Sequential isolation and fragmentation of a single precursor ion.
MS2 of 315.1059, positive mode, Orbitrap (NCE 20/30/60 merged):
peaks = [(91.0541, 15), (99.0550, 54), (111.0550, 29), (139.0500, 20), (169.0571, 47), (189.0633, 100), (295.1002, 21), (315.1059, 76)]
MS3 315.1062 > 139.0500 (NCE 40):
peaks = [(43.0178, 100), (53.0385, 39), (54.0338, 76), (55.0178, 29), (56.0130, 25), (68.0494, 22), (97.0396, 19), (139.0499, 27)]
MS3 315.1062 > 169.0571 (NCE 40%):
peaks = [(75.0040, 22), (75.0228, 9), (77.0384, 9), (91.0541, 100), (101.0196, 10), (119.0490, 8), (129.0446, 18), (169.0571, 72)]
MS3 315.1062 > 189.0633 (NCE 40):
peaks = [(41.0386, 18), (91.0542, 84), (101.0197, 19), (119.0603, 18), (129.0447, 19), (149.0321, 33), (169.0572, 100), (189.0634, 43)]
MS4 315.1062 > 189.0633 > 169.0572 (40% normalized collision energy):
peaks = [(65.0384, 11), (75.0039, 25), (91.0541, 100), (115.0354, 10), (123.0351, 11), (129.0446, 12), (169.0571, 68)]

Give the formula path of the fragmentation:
C13H14F3N4O2+ -(C7H7F3N2)-> C6H7N2O2+
C13H14F3N4O2+ -(C5H7FN2O2)-> C8H7F2N2+
C13H14F3N4O2+ -(C5H6N2O2)-> C8H8F3N2+ -(FH)-> C8H7F2N2+
- Adduct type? [M+H]+
- Top-ranked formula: C13H13F3N4O2
- Top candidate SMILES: Cc1cc(NC(=O)Cn2nc(C(F)(F)F)cc2C2CC2)no1
